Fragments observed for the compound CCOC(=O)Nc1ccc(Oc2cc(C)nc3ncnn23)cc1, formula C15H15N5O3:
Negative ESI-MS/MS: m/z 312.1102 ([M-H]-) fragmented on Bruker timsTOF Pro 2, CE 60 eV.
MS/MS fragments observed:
short [0-5%]: 107.025
medium [5-30%]: 83.037 107.037 109.016
tall [30-100%]: 149.047
CCS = 181.2
